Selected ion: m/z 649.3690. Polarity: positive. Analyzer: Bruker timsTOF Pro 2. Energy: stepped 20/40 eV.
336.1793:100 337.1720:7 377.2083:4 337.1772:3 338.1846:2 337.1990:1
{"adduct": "[2M+Na]+", "neutral_mass": "313.1903", "formula": "C17H23N5O", "fragments": "336.1793 C17H23N5NaO+"}
